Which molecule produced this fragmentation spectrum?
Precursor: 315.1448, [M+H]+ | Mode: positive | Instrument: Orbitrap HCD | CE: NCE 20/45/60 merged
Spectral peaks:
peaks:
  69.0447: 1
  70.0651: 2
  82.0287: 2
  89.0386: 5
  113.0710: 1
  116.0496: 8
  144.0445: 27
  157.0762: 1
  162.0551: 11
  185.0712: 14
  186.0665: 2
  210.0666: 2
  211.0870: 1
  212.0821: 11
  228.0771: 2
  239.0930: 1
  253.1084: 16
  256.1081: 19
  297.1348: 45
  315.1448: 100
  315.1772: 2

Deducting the [M+H]+ adduct from the precursor gives 315.1448 - 1.0073 = 314.1375 Da.
Considering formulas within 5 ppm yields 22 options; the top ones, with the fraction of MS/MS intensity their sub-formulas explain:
C16H18N4O3 -1.2 ppm, 100%
C8H20ClFN8O2 -2.1 ppm, 91%
C9H15FN10O2 +3.7 ppm, 73%
Top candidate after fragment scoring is C16H18N4O3 at -1.2 ppm with RDBE 10.
Observed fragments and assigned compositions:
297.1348 C16H17N4O2+, loss of water (H2O)
256.1081 C14H14N3O2+, loss of C2H5NO
253.1084 C14H13N4O+, loss of C2H6O2
212.0821 C12H10N3O+, loss of C4H9NO2
89.0386 C7H5+, loss of C9H14N4O3
Observed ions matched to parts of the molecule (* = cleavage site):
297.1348 *C(=O)c1ccccc1Nc1cc(C)nc(N2CCOCC2)n1
253.1084 *c1cc(Nc2ccccc2*)nc(N2CCOCC2)n1
212.0821 *C(=O)c1ccccc1Nc1cc(C)nc(*)n1
Assigned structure Cc1cc(Nc2ccccc2C(=O)O)nc(N2CCOCC2)n1; molecular formula C16H18N4O3.
